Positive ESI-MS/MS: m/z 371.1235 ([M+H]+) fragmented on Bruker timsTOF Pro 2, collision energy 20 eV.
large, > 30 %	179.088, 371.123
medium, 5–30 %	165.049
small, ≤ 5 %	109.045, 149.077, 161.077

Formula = C20H19FN2O2S
Precursor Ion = C20H20FN2O2S+
Fragments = 179.088 C11H12FO+; 149.077 C10H10F+; 109.045 C7H6F+
Rdbe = 12
Groups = amide, benzene ring, thiazole, aryl fluoride
Smiles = CN(C(=O)C1(c2ccc(F)cc2)CCOCC1)c1nc2ccccc2s1
Name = N-(1,3-benzothiazol-2-yl)-4-(4-fluorophenyl)-N-methyloxane-4-carboxamide
